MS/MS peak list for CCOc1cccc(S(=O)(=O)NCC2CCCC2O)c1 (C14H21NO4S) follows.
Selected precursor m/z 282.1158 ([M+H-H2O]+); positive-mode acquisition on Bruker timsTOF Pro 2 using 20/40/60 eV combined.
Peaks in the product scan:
282.117:156[C14H20NO3S+] 214.054:390[C9H12NO3S+] 202.053:72[C8H12NO3S+] 185.027:556[C8H9O3S+] 121.065:999[C8H9O+] 96.082:48[C6H10N+] 94.043:45[C6H6O+] 93.034:56[C6H5O+] 91.055:195[C7H7+] 81.070:167[C6H9+] 79.055:101[C6H7+] 77.040:267[C6H5+]
